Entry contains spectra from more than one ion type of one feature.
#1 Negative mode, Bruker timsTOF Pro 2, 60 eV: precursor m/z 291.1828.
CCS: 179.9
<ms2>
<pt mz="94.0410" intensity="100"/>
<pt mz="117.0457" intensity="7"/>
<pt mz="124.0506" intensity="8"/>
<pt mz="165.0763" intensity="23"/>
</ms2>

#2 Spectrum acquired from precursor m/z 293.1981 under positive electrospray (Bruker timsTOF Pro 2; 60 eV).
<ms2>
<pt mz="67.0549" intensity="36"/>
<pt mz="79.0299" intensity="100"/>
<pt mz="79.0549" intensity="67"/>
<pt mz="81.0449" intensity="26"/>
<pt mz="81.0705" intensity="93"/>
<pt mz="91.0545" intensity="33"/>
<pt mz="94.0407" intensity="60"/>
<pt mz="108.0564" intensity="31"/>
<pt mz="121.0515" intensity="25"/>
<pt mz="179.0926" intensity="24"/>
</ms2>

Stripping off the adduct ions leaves 292.1901 from 291.1828 as [M-H]-, 292.1908 from 293.1981 as [M+H]+.
FORMULA: C15H24N4O2
FRAGMENTS: from the [M+H]+ precursor, 94.0407 C4H4N3+, 81.0705 C6H9+, 79.0549 C6H7+, 79.0299 C4H3N2+, 67.0549 C5H7+
SMILES: CCNC(=O)c1ccc(NCC2CCOC2C(C)C)nn1
